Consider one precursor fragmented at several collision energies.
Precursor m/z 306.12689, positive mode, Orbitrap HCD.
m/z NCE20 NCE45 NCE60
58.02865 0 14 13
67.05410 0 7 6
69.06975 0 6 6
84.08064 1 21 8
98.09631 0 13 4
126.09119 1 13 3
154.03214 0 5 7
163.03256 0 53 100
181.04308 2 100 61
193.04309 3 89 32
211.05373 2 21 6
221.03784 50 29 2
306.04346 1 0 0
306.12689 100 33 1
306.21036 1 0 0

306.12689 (C15H20N3O2S+) dominates at low energy and 163.03256 (C8H7N2S+) at high energy.
ADDUCT	[M+H]+
FRAGMENTS	221.03784 C10H9N2O2S+; 193.04309 C9H9N2OS+; 181.04308 C8H9N2OS+; 163.03256 C8H7N2S+; 126.09119 C7H12NO+; 98.09631 C6H12N+; 84.08064 C5H10N+; 58.02865 C2H4NO+
FORMULA	C15H19N3O2S
SMILES	Cc1sc2ncn(CC(=O)NC3CCCC3)c(=O)c2c1C
